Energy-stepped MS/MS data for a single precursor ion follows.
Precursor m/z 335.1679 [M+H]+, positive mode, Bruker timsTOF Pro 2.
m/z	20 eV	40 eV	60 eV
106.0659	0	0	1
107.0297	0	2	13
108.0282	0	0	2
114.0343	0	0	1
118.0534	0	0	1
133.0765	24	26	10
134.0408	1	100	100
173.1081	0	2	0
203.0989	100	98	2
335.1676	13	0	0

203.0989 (C12H12FN2+) dominates at low energy and 134.0408 (C8H5FN+) at high energy.
Formula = C20H19FN4
Smiles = Cc1ccc2[nH]c(C3CCCN3Cc3cccc(C#N)c3F)nc2c1
